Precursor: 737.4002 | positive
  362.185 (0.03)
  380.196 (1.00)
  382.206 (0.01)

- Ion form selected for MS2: [2M+Na]+
- Candidate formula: C20H27N3O3
- Instrument: Bruker timsTOF Pro 2
- CE: 60 eV
- Collision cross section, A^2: 281.3
